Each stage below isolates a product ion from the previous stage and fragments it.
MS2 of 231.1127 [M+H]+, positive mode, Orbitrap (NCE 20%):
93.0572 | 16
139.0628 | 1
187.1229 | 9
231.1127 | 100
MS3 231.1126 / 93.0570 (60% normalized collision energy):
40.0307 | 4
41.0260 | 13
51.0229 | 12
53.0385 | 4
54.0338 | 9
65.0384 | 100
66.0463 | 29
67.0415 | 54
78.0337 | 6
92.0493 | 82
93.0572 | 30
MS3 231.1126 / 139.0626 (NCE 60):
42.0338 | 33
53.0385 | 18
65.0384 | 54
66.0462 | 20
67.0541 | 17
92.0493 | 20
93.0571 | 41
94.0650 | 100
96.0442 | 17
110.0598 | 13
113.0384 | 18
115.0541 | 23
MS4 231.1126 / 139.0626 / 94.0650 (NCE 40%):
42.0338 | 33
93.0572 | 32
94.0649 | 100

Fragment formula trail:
C13H15N2O2+, minus C7H8NO2 gives C6H7N+
C13H15N2O2+, minus C6H6N gives C7H9NO2+, minus CHO2 gives C6H8N+
Composition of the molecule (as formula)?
C13H14N2O2
Predicted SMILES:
Cc1cc(C(=O)O)c(C)n1Cc1ccncc1
